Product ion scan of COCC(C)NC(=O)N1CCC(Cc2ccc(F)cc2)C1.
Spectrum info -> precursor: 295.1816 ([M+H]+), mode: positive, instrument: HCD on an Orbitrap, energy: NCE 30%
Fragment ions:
Abundant, 30-100%: 109.0449; 163.0919; 206.0979
Less abundant, 5-30%: 135.0606; 161.0762; 180.1186; 263.1558
Low abundance, 0-5%: 86.0599; 141.0659; 178.1028
